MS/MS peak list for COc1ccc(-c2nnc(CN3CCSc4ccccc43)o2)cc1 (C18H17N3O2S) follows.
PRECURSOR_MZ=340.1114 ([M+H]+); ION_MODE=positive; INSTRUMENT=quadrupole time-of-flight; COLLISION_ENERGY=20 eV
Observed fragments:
strong (>30%): 164.054 340.112
medium (5-30%): 135.045 151.046 189.067
weak (<5%): 133.065 136.023 149.071 166.051
